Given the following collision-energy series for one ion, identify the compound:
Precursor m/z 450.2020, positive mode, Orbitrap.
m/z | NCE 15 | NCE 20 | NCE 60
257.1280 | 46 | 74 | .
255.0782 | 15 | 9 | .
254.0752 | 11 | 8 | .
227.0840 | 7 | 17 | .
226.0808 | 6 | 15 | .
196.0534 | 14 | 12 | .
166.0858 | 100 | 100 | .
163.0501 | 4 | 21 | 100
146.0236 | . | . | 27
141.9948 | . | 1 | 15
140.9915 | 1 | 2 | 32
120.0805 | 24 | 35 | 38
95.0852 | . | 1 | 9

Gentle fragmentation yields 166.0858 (C9H12NO2+) as the main ion, while stronger fragmentation makes 163.0501 (C8H7N2O2+) the main ion.
Adduct: [M+H]+
Fragments: 257.1280 C15H17N2O2+; 166.0858 C9H12NO2+; 163.0501 C8H7N2O2+; 146.0236 C8H4NO2+; 120.0805 C8H10N+
Formula: C25H27N3O5
Smiles: O=C(NC(Cc1ccccc1)C(=O)O)C1CCC(Cn2c(=O)[nH]c3ccccc3c2=O)CC1
